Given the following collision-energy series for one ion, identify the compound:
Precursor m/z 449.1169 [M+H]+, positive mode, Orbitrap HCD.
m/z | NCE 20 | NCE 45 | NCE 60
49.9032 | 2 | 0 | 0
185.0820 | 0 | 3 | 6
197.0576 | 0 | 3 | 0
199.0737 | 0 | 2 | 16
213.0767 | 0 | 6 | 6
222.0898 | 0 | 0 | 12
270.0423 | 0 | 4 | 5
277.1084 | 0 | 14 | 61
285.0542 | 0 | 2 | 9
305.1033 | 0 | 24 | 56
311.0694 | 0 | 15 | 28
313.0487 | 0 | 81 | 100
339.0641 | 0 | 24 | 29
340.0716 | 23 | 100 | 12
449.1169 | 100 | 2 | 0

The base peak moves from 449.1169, C24H19ClFN4O2+, at the lowest energy to 313.0487, C15H10ClN4O2+, at the highest.
Determine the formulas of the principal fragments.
340.0716 C17H13ClN4O2+; 339.0641 C17H12ClN4O2+; 313.0487 C15H10ClN4O2+; 311.0694 C16H12ClN4O+; 305.1033 C17H13N4O2+; 277.1084 C16H13N4O+
Suggest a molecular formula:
C24H18ClFN4O2
Please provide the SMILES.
C=CC(=O)Nc1ccc2ncnc(Nc3ccc(OCc4cccc(F)c4)c(Cl)c3)c2c1
What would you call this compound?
Allitinib
